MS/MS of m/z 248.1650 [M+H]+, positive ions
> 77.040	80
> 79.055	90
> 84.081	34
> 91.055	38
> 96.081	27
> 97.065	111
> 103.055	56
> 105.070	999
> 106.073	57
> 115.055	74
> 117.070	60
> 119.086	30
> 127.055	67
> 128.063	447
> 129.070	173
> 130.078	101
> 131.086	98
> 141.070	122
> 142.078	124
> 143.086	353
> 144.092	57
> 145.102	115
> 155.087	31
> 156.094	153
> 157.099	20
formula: C15H21NO2
fragments: 156.094 C12H12+, 145.102 C11H13+, 143.086 C11H11+, 142.078 C11H10+, 141.070 C11H9+, 129.070 C10H9+, 128.063 C10H8+, 105.070 C8H9+
smiles: CC(=O)NCC1(c2ccccc2C)CCOCC1
instrument: Bruker timsTOF Pro 2
collision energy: 40 eV
ccs: 155.7
